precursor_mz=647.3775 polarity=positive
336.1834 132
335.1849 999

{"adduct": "[2M+Na]+", "neutral_mass": "312.1950", "formula": "C18H24N4O", "instrument": "Bruker timsTOF Pro 2", "collision_energy": "60 eV", "ccs": "254.8"}
